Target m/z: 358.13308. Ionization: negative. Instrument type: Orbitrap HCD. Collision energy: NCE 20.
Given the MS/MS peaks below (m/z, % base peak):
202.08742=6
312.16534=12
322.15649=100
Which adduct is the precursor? [M+Cl]-. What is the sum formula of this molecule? C19H21N3O2. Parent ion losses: ClH (hydrogen chloride) to 322.15649. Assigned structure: CC(C)C(NC(=O)c1ccccc1)C(=O)NN=Cc1ccccc1.
